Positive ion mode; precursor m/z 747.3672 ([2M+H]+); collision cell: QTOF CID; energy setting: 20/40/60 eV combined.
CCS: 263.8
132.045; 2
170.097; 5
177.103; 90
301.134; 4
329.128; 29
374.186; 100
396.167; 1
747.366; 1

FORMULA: C23H23N3O2
PRECURSOR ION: C46H47N6O4+
RDBE: 14
SMILES: CN(C)C(=O)c1cccc(NCC(=O)Nc2ccccc2-c2ccccc2)c1
